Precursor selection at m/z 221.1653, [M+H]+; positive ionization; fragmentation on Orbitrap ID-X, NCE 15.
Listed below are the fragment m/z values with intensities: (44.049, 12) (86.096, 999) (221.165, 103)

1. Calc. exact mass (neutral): 220.1576
2. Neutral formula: C13H20N2O
3. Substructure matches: amide; secondary amine; benzene ring
4. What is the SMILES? CCCNC(C)C(=O)Nc1ccccc1C
5. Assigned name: prilocaine
